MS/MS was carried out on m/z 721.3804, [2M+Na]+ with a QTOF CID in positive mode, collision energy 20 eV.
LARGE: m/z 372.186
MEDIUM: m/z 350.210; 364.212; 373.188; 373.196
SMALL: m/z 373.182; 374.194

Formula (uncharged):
C19H25F2N3O
What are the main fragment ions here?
372.186 C19H25F2N3NaO+
Double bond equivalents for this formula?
8
